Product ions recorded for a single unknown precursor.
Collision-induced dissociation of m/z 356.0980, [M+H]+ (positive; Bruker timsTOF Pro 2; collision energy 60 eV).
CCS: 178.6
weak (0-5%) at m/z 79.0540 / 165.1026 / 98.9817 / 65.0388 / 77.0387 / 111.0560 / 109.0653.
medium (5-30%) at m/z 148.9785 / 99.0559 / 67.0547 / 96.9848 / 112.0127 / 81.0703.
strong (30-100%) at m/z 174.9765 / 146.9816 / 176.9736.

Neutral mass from [M+H]+: 356.0980 - 1.0073 = 355.0907 Da.
101 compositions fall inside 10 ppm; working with C16H16ClF2N3O2 (+2.3 ppm; RDBE 9).
Key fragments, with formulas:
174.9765 C7H2ClF2O+, loss of C9H15N3O
146.9816 C6H2ClF2+, loss of C10H15N3O2
99.0559 C4H7N2O+, loss of C12H10ClF2NO
81.0703 C6H9+, loss of C10H8ClF2N3O2
67.0547 C5H7+, loss of C11H10ClF2N3O2
Interpreted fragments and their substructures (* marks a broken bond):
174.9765 *C(=O)c1ccc(F)c(Cl)c1F
146.9816 *c1ccc(F)c(Cl)c1F
99.0559 *Cc1nnc(C)o1
81.0703 *CC1CCC(*)C1
Note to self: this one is Cc1nnc(CC2CCC(NC(=O)c3ccc(F)c(Cl)c3F)C2)o1, C16H16ClF2N3O2.
